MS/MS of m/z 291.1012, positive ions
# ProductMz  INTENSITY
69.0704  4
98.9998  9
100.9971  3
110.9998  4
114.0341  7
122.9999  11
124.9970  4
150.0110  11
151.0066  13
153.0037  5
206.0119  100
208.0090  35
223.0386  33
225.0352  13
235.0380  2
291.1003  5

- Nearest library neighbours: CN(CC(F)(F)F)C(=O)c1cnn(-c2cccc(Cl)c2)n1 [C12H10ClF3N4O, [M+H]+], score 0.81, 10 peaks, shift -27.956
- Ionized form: [M+H]+
- From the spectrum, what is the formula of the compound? C14H15ClN4O
- Total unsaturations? 9
- Which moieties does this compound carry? amide; benzene ring; aryl chloride
- What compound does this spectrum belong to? 2-(4-chlorophenyl)-N-(1-methylcyclobutyl)-2H-1,2,3-triazole-4-carboxamide
- Structure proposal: CC1(NC(=O)c2cnn(-c3ccc(Cl)cc3)n2)CCC1
- Instrument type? Bruker timsTOF Pro 2
- CE: 20/40/60 eV combined
- CCS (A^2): 171.8
